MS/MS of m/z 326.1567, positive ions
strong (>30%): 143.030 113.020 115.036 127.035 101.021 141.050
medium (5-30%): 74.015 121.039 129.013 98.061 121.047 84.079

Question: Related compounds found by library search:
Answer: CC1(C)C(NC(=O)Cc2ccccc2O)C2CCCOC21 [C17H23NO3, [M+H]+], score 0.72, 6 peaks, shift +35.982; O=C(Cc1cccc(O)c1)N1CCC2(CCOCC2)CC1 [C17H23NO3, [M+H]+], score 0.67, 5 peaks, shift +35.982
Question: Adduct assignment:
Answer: [M+H]+
Question: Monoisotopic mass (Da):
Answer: 325.1489
Question: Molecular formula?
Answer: C17H21F2NO3
Question: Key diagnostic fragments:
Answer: 84.079 = tetrahydropyridinium (piperidine type)
Question: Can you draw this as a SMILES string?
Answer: O=C(CCC1CCO1)N1CCC(Oc2ccc(F)cc2F)CC1
Question: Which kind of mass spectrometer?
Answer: Bruker timsTOF Pro 2
Question: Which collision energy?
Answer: 60 eV
Question: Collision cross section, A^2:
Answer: 176.0
